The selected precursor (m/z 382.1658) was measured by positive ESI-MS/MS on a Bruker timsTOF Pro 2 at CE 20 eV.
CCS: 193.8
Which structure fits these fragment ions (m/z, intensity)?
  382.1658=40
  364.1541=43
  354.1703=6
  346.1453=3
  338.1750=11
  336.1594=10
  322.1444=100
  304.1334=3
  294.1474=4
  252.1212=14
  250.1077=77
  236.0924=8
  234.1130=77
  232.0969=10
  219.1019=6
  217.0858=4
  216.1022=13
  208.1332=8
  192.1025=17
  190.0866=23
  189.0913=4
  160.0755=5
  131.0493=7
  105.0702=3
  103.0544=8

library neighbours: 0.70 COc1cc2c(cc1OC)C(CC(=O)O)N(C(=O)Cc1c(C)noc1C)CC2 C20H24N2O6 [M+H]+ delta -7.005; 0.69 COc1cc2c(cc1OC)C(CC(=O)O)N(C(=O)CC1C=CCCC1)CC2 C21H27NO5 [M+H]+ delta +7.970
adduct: [M+H]+
candidate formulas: C17H26F3NO3S (-0.1 ppm), C22H23NO5 (+2.4 ppm), C12H21F6N5O2 (-3.7 ppm); 86 CHNOPSFCl formulas within 10 ppm
formula: C22H23NO5
neutral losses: H2O (water) to 364.1541; C2H4O2 (acetic acid) to 322.1444
rdbe: 12
smiles: COc1cc2c(cc1OC)C(CC(=O)O)N(C(=O)C1Cc3ccccc31)CC2
